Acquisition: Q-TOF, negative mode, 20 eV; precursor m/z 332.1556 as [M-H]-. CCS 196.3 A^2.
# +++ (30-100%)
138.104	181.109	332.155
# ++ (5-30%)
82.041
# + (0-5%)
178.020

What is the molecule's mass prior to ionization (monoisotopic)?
333.1623
Give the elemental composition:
C16H23N5OS
Peak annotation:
181.109 C8H13N4O-; 138.104 C7H12N3-; 82.041 C3H4N3-
Annotation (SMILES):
CC(C)(C)n1nccc1NC(=O)NCCc1nc2c(s1)CCC2
